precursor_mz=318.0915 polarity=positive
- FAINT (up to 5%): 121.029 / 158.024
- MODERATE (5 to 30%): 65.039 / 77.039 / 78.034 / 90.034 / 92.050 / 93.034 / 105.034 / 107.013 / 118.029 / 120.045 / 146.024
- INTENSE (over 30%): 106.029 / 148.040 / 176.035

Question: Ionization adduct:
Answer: [M+H]+
Question: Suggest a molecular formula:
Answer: C15H15N3O3S
Question: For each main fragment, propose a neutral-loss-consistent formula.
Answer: 176.035 C9H6NO3+; 148.040 C8H6NO2+; 106.029 C6H4NO+
Question: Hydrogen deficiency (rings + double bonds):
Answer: 10
Question: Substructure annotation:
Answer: amide; lactam; benzene ring; thiazole
Question: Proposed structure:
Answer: CCc1nc(NC(=O)c2cccc3c2OCC(=O)N3)sc1C
Question: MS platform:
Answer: Bruker timsTOF Pro 2
Question: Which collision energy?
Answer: 60 eV
Question: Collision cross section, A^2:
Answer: 173.2
